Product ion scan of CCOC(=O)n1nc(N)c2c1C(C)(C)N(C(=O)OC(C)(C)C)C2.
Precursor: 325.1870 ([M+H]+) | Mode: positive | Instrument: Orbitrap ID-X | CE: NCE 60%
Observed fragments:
mz | int
197.1029 | 9
153.1129 | 7
136.0865 | 9
134.0709 | 3
124.0864 | 51
119.0603 | 2
96.0552 | 100
79.0286 | 3
58.0648 | 36
